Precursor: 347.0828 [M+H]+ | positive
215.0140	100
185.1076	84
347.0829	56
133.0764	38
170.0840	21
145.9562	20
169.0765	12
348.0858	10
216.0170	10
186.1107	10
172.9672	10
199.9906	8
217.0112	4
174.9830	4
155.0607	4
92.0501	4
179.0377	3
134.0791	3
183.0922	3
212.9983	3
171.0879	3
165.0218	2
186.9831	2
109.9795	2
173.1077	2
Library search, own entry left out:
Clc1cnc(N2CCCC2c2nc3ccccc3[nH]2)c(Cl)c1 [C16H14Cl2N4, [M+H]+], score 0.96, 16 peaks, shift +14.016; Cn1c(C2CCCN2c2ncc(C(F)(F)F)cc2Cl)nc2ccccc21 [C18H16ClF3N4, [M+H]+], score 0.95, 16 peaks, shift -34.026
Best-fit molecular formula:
C17H16Cl2N4
What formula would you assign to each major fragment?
215.0140 C9H9Cl2N2+; 185.1076 C12H13N2+; 170.0840 C11H10N2+; 145.9562 C5H2Cl2N+; 133.0764 C8H9N2+
Sum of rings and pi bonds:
11
Structural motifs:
benzene ring, pyridine, pyrrolidine, imidazole, aryl chloride
Give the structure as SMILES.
Cn1c(C2CCCN2c2ncc(Cl)cc2Cl)nc2ccccc21
MS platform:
Bruker timsTOF Pro 2
Which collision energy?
stepped 20/40/60 eV
CCS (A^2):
177.6
